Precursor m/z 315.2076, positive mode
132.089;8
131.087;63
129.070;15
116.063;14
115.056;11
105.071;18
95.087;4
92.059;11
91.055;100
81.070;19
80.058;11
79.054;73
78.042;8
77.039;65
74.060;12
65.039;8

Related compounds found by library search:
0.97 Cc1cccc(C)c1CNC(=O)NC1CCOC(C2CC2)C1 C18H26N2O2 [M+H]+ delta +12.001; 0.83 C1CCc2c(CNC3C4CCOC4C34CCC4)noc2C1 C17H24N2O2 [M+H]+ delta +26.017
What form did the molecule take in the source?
[M+H]+
Provide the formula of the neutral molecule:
C19H26N2O2
Do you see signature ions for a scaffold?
91.055 = benzyl/tropylium; 77.039 = phenyl
What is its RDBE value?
8
Putative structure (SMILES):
O=C(NCc1ccc2c(c1)CCC2)NC1CCOC(C2CC2)C1
Instrument:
Bruker timsTOF Pro 2
Collision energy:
60 eV
CCS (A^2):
180.1
